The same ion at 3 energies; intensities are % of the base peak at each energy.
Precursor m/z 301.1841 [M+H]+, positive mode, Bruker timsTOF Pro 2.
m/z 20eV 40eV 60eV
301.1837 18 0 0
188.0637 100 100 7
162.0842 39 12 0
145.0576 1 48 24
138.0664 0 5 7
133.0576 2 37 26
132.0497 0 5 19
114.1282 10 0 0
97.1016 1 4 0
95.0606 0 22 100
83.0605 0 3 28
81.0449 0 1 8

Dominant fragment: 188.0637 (C7H8F2N3O+) at low energy, 95.0606 (C5H7N2+) at high energy.
{"formula": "C14H22F2N4O", "smiles": "CC1(CNC(=O)NCCc2nccn2C(F)F)CCCC1"}
